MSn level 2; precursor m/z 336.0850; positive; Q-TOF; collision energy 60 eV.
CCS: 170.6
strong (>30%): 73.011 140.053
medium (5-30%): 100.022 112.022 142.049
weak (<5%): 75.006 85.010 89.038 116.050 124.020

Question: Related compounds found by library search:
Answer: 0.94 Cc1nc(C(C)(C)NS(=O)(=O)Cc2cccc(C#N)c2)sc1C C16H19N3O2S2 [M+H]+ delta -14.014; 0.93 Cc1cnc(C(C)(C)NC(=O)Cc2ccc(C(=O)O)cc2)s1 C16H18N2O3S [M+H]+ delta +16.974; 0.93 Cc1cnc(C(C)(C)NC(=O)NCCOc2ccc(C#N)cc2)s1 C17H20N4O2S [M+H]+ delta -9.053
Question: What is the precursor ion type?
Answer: [M+H]+
Question: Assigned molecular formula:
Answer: C15H17N3O2S2
Question: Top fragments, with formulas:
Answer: 140.053 C7H10NS+; 116.050 C8H6N+; 100.022 C4H6NS+; 89.038 C7H5+
Question: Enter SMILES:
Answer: c1ccc(C#N)cc1CS(=O)(=O)NC(C)(C)c1ncc(C)s1
